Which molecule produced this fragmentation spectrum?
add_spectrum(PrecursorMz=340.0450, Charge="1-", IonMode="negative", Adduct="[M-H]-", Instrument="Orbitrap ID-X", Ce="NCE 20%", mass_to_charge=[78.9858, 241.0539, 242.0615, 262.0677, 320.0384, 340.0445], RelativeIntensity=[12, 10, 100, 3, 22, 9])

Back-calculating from [M-H]-, 340.0450 + 1.0073 yields a neutral mass of 341.0523 Da.
Accurate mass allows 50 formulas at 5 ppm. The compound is C15H13F2NO4S (-3.1 ppm, 9 rings plus double bonds).
The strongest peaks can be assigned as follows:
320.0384 C15H11FNO4S-, loss of hydrogen fluoride (FH)
242.0615 C14H9FNO2-, loss of CH3FO2S
241.0539 C14H8FNO2-, loss of CH4FO2S
78.9858 CH3O2S-, loss of C14H9F2NO2
Possible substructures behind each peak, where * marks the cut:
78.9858 *S(C)(=O)=O
Candidate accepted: CC(=O)c1ccc(NS(C)(=O)=O)c(Oc2ccc(F)cc2F)c1, C15H13F2NO4S.
